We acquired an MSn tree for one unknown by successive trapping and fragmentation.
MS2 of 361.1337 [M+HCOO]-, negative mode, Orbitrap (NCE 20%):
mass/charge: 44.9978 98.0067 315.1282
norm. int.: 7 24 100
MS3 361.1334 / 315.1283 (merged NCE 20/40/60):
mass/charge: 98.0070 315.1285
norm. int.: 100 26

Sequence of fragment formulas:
C17H21N4O3S-, minus CH2O2 gives C16H19N4OS-
Composition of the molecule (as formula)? C16H20N4OS. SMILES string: O=C(NCC1CCN(c2ccccn2)CC1)Nc1cccs1.
